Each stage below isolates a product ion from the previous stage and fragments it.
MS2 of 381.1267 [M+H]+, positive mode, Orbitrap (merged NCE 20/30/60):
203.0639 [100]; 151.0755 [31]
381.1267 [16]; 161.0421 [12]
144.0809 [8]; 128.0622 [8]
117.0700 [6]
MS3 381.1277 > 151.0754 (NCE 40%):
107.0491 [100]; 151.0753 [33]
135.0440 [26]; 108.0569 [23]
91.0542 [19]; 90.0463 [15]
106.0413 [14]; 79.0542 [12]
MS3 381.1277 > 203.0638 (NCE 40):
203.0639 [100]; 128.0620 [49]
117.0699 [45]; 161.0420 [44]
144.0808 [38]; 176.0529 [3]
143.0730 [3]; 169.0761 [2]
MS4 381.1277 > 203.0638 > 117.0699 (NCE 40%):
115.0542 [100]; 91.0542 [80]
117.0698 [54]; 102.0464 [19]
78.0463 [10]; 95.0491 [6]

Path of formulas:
C21H21N2O3S+ -(C12H10N2OS)-> C9H11O2+
C21H21N2O3S+ -(C10H10O3)-> C11H11N2S+ -(C2H2N2S)-> C9H9+
- Candidate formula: C21H20N2O3S
- Propose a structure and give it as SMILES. c1(NC(=O)Cc2ccc(OC)c(OC)c2)nc2c(s1)CCc1ccccc1-2
